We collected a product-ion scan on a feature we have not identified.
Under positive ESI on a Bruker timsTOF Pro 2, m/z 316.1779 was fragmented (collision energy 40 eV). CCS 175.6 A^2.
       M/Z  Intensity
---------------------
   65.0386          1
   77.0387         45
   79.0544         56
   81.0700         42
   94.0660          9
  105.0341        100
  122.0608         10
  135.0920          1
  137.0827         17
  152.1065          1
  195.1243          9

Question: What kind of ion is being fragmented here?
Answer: [M+H]+
Question: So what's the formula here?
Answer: C16H21N5O2
Question: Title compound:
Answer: N-{1-[2-(2-methoxyethyl)-2H-1,2,3,4-tetrazol-5-yl]cyclopentyl}benzamide
Question: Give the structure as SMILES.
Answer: COCCn1nnc(C2(NC(=O)c3ccccc3)CCCC2)n1
